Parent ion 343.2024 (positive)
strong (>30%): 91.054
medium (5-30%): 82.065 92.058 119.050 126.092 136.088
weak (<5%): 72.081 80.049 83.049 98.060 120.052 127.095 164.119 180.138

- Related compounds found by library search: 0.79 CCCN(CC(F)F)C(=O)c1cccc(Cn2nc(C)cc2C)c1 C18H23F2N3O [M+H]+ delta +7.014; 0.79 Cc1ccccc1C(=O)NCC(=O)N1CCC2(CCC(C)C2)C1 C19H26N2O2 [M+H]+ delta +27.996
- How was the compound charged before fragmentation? [M+H]+
- Identify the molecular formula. C20H26N2O3
- Marker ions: 91.054 = benzyl/tropylium
- Structural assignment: O=C(CC1CCN(C(=O)C2COc3ccccc32)CC1)N1CCCC1
- Known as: 2-[1-(2,3-dihydro-1-benzofuran-3-carbonyl)piperidin-4-yl]-1-(pyrrolidin-1-yl)ethan-1-one
- MS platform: Bruker timsTOF Pro 2
- CE: 60 eV
- CCS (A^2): 180.9
